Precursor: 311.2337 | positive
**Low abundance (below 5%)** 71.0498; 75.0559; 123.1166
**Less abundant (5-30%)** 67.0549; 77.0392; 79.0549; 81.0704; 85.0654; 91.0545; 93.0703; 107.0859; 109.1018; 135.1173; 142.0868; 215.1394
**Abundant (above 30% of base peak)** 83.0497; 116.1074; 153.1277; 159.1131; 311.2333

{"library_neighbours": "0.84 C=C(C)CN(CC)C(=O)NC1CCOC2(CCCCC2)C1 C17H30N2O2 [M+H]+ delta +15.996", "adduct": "[M+H]+", "neutral_mass": "310.2256", "formula": "C17H30N2O3", "smiles": "CN(C(=O)NC1CCOC2(CCCCC2)C1)C1CCOCC1", "name": "3-methyl-3-(oxan-4-yl)-1-{1-oxaspiro[5.5]undecan-4-yl}urea", "instrument": "Bruker timsTOF Pro 2", "collision_energy": "20/40/60 eV combined"}
